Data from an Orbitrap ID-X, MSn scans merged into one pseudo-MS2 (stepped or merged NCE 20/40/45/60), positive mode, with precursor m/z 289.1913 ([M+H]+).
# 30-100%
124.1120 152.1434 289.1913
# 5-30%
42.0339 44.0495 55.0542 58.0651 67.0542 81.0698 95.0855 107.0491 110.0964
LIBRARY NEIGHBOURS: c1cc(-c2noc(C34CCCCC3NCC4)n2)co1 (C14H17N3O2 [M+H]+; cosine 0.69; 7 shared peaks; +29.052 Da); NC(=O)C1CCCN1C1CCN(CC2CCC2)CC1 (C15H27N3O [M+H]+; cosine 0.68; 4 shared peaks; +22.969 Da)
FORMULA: C17H24N2O2
FRAGMENTS: 152.1434 C10H18N+; 124.1120 C8H14N+; 110.0964 C7H12N+; 81.0698 C6H9+; 67.0542 C5H7+
GROUPS: amide, tertiary amine, benzene ring, pyrrolidine
SMILES: O(CCCN1CC2CCCC2C1)c1ccc(C(N)=O)cc1
